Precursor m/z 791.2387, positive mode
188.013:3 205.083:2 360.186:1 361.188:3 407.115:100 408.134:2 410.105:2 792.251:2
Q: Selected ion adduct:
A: [2M+Na]+
Q: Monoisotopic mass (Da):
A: 384.1256
Q: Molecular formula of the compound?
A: C19H20N4O3S
Q: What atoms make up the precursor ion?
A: C38H40N8NaO6S2+
Q: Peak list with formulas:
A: 407.115 C19H20N4NaO3S+
Q: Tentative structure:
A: COc1cc2c(cc1OC)CN(C(=O)c1cn(Cc3cccs3)nn1)CC2
Q: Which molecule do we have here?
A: 6,7-dimethoxy-2-{1-[(thiophen-2-yl)methyl]-1H-1,2,3-triazole-4-carbonyl}-1,2,3,4-tetrahydroisoquinoline
Q: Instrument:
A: Bruker timsTOF Pro 2
Q: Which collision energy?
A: 20/40/60 eV combined
Q: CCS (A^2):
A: 273.8
